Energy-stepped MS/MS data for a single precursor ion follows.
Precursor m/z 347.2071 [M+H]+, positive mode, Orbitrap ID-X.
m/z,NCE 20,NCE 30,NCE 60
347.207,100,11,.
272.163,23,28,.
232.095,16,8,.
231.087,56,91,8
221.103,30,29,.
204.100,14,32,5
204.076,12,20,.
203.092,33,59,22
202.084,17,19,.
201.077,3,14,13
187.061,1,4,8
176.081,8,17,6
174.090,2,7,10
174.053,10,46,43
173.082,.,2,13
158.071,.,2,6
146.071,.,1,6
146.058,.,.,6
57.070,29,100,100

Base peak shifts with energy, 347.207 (C18H27N4O3+) first, then 57.070 (C4H9+) at the top of the ramp.
fragments	231.087 C11H11N4O2+; 221.103 C10H13N4O2+; 204.100 C10H12N4O+; 204.076 C10H10N3O2+; 203.092 C10H11N4O+; 202.084 C10H10N4O+; 201.077 C10H9N4O+; 176.081 C9H10N3O+
formula	C18H26N4O3
name	2-ethyl-N-[7-(4-morpholinyl)-2,1,3-benzoxadiazol-4-yl]hexanamide
smiles	CCCCC(CC)C(=O)Nc1ccc(N2CCOCC2)c2nonc12
